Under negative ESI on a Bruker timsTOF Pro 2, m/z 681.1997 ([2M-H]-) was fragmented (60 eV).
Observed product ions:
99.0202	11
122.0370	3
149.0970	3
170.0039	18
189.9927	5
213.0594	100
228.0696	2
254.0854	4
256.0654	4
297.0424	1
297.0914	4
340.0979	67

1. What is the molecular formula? C14H19N3O5S
2. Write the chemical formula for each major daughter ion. 213.0594 C10H13O3S-, 189.9927 C4H4N3O4S-, 99.0202 C3H3N2O2-
3. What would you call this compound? 3-methyl-N-[2-(5-oxo-2,5-dihydro-1,2,4-oxadiazol-3-yl)ethyl]-4-(propan-2-yloxy)benzene-1-sulfonamide
4. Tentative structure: Cc1cc(S(=O)(=O)NCCc2nc(=O)o[nH]2)ccc1OC(C)C
